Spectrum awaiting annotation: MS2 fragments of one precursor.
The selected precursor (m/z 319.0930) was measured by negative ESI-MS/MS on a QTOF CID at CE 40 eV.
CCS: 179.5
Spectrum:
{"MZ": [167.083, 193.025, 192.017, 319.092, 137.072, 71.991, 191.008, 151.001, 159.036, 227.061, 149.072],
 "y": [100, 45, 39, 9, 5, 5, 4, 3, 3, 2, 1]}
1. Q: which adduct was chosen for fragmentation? [M-H]-
2. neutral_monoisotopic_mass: 320.0995
3. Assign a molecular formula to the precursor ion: C16H16FN2O2S-
4. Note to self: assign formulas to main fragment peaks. 193.025 C9H6FN2S-; 192.017 C9H5FN2S-; 191.008 C9H4FN2S-
5. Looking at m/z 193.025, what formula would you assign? C9H6FN2S-
6. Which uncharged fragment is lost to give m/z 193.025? C7H10O2
7. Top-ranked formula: C16H17FN2O2S
8. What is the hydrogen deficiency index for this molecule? 9
9. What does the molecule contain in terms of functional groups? amide; benzene ring; thiazole; aryl fluoride
10. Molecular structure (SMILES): O=C(CCC1CCCO1)Nc1nc(-c2cccc(F)c2)cs1
